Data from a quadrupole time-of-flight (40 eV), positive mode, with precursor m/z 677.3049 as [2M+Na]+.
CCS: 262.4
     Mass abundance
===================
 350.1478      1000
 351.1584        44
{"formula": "C18H21N3O3", "fragments": "350.1478 C18H21N3NaO3+", "rdbe": "10"}
